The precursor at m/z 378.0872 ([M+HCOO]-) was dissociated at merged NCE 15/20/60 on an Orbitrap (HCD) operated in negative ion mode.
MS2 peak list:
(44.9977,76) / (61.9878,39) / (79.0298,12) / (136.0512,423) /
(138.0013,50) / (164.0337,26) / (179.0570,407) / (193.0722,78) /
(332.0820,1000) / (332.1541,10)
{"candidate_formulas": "C15H8FN9 (+1.0 ppm), C14H15N5O3S (-1.7 ppm), C13H23Cl2F2NS (-1.9 ppm), C13H19NO7S (+2.3 ppm), C9H18F2N3O6P (-3.4 ppm); 34 CHNOPSFCl formulas within 5 ppm", "formula": "C14H15N5O3S", "fragments": "332.0820 C14H14N5O3S-; 193.0722 C8H9N4O2-; 179.0570 C7H7N4O2-; 138.0013 C6H4NOS-", "groups": "amide; thiophene; imidazole; pyrimidine", "smiles": "n1(C)c(=O)c2c(ncn2CC(=O)NCc2ccsc2)n(C)c1=O"}
